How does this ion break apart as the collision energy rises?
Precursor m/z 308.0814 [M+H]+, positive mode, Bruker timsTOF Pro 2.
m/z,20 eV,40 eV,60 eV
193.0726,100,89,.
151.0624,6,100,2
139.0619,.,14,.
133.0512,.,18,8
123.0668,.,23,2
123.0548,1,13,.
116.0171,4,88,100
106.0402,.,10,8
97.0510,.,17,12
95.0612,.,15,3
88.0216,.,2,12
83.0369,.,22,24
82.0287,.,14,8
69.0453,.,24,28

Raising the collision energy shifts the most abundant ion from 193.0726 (C8H9N4O2+) to 116.0171 (C4H6NOS+).
1. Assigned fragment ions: 193.0726 C8H9N4O2+; 151.0624 C6H7N4O+; 139.0619 C5H7N4O+; 133.0512 C6H5N4+; 123.0668 C5H7N4+; 116.0171 C4H6NOS+; 95.0612 C5H7N2+; 88.0216 C3H6NS+
2. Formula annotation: C12H13N5O3S
3. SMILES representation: Cc1nc(Cc2noc(CCn3c(C)csc3=O)n2)no1
